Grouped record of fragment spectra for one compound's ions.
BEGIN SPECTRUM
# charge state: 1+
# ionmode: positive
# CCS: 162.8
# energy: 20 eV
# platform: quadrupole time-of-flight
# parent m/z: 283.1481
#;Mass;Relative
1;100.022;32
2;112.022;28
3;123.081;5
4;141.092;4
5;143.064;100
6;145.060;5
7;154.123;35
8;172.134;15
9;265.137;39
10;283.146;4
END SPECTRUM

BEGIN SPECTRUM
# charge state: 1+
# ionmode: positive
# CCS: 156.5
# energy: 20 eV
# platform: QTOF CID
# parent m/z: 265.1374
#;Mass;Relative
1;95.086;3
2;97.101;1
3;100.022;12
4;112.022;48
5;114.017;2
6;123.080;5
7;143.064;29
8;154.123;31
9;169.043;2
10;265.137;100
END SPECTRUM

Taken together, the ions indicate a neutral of 282.1408 from 283.1481 as [M+H]+; 282.1407 from 265.1374 as [M+H-H2O]+.
{"formula": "C14H22N2O2S", "fragments": "from the [M+H]+ precursor, 265.137 C14H21N2OS+, 154.123 C9H16NO+, 143.064 C6H11N2S+, 112.022 C5H6NS+, 100.022 C4H6NS+", "smiles": "CN(CCc1nccs1)C(=O)CC1CCCCC1O"}
